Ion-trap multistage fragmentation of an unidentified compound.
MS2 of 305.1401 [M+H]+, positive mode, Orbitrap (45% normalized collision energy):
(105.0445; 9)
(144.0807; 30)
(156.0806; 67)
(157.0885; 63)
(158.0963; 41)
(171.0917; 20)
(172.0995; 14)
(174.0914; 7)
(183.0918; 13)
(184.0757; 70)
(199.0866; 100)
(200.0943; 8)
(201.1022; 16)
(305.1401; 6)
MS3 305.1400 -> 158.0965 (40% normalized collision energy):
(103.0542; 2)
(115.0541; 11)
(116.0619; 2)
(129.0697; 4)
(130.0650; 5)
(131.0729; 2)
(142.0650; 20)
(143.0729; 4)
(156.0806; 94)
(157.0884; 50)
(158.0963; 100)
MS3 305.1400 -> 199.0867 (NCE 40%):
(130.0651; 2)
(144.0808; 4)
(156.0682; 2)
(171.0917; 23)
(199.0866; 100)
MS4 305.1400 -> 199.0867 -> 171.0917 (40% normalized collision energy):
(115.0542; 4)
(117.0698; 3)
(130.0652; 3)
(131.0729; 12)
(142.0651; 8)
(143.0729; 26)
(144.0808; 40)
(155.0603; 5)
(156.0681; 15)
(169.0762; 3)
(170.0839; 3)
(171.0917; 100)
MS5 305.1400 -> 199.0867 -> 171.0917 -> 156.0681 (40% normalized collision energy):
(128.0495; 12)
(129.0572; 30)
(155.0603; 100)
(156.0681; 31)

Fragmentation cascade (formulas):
C18H17N4O+ -(C7H5N3O)-> C11H12N+
C18H17N4O+ -(C6H6N2)-> C12H11N2O+ -(CO)-> C11H11N2+ -(CH3)-> C10H8N2+
Formula: C18H16N4O
Smiles: Cc1ccc2nc(C)c(C(=O)NN=Cc3cccnc3)cc2c1
Name: 2,6-dimethyl-N'-(3-pyridinylmethylene)-3-quinolinecarbohydrazide
